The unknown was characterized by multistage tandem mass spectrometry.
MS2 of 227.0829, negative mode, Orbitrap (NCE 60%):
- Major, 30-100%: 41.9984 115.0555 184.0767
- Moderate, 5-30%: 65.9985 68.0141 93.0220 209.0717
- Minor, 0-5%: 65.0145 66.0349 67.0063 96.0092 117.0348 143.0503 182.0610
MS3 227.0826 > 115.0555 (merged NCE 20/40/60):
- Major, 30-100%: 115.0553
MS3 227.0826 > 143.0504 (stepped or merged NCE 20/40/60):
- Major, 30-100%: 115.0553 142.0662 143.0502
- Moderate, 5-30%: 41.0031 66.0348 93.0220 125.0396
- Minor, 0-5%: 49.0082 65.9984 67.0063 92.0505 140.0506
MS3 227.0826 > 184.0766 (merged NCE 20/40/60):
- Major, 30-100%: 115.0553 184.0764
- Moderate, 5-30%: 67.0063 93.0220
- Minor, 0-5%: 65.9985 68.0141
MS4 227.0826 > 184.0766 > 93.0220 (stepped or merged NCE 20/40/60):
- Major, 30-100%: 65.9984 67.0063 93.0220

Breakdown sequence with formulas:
C13H11N2O2- -(CHNO)-> C12H10NO- -(C7H7)-> C5H3NO-
Give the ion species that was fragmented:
[M-H]-
Suggest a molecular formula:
C13H12N2O2
Chemical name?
Aspernigrin A
Enter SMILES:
NC(=O)c1c[nH]c(Cc2ccccc2)cc1=O
